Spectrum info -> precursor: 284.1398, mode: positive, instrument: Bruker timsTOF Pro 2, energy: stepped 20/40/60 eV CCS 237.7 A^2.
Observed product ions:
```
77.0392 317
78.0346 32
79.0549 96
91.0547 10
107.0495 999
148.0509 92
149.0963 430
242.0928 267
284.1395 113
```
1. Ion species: [M+H]+
2. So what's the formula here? C16H17N3O2
3. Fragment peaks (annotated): 149.0963 C10H13O+; 107.0495 C7H7O+; 77.0392 C6H5+
4. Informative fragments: 77.0392 = phenyl
5. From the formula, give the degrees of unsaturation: 10
6. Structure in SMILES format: CC(C)Oc1cccc(Cn2nc3ccccn3c2=O)c1
